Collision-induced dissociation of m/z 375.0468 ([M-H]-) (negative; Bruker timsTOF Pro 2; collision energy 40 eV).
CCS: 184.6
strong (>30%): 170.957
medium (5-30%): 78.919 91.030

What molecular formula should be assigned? C16H17BrN4O2
Translate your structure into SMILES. COc1ccc(C(NC(=O)Nc2ccncc2Br)C2CC2)cn1
